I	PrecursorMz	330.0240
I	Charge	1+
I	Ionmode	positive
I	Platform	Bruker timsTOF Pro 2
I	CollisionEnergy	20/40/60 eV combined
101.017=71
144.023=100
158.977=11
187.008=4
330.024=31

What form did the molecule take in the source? [M+H]+
Mass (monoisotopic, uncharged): 329.0156
Peak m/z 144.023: C4H6N3OS+
Loss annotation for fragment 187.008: C4H5N3OS
Formula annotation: C13H13Cl2N3OS
List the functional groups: amide; benzene ring; aryl chloride
Which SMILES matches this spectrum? O=C(NC(C)(C)c1ccc(Cl)c(Cl)c1)c1snnc1C
